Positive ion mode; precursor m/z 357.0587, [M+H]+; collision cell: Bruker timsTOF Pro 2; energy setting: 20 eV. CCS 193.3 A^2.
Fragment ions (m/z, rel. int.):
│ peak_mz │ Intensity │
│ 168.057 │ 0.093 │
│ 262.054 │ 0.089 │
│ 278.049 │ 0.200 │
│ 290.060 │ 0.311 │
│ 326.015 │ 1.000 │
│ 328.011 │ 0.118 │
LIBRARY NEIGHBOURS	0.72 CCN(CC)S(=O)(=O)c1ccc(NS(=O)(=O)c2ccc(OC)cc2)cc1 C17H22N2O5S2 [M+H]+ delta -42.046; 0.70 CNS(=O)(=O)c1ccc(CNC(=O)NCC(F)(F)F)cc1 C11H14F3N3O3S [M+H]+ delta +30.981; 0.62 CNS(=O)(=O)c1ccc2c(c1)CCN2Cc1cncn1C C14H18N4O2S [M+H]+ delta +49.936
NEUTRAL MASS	356.0501
FORMULA	C14H16N2O5S2
FRAGMENTS	326.015 C13H12NO5S2+; 262.054 C13H12NO3S+; 168.057 C12H8O+
SMILES	CNS(=O)(=O)c1ccc(Oc2ccc(S(=O)(=O)NC)cc2)cc1
